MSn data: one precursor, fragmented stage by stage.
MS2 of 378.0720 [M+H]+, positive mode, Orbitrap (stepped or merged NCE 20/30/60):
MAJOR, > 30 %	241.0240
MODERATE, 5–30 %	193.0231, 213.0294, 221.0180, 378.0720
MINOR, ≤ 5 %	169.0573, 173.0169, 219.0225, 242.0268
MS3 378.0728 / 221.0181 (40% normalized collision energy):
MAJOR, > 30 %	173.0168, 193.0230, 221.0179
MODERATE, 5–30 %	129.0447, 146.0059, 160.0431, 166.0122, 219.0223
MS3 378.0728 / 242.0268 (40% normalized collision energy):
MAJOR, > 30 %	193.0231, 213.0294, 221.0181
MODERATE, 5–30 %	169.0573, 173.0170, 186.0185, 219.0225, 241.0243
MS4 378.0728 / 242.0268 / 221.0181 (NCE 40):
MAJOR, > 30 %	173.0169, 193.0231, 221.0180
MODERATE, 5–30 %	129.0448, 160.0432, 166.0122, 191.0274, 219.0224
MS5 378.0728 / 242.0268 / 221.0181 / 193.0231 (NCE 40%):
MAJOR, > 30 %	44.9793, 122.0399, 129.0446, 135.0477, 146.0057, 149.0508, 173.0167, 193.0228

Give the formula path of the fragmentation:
C17H14F2N3O3S+, minus C7H8FNO2 gives C10H6FN2OS+
1. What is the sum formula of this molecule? C17H13F2N3O3S
2. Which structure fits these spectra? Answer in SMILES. Cc1cc(C(F)F)nc2sc(C(=O)Nc3ccc4c(c3)OCO4)c(N)c12
3. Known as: 3-amino-N-(1,3-benzodioxol-5-yl)-6-(difluoromethyl)-4-methylthieno[2,3-b]pyridine-2-carboxamide
